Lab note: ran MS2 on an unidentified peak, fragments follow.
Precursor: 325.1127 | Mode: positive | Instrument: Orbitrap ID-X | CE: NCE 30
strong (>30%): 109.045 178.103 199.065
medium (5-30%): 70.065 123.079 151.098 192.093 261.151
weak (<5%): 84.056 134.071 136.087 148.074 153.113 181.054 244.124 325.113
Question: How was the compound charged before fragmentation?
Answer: [M+H]+
Question: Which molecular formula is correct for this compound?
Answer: C14H17FN4O2S
Question: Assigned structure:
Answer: Cc1nc(C2CCCN2S(=O)(=O)Cc2cccc(F)c2)n[nH]1
Question: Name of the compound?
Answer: 3-{1-[(3-FLUOROPHENYL)METHANESULFONYL]PYRROLIDIN-2-YL}-5-METHYL-4H-1,2,4-TRIAZOLE
